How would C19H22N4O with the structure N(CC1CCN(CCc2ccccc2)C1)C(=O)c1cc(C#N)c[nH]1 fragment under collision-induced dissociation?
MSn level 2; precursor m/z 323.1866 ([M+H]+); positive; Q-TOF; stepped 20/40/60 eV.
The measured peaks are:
{"peaks": [[77.0396, 5, "C6H5+"], [79.0548, 5, "C6H7+"], [103.0549, 7, "C8H7+"], [105.0705, 41, "C8H9+"], [188.1444, 12, "C13H18N+"], [205.1706, 35, "C13H21N2+"], [323.1866, 100, "C19H23N4O+"]]}
CCS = 188.0
